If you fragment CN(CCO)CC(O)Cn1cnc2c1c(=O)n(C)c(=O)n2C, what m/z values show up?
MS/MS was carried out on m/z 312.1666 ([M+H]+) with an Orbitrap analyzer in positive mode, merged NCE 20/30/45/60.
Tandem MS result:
84.0443:87 (C4H6NO+)|86.0964:16 (C5H12N+)|88.0757:20 (C4H10NO+)|114.0914:62 (C6H12NO+)|132.1020:56 (C6H14NO2+)|134.0714:21|152.0821:24|162.0665:21
198.0878:31|219.0883:18 (C10H11N4O2+)|237.0987:23 (C10H13N4O3+)|312.1669:100 (C13H22N5O4+)
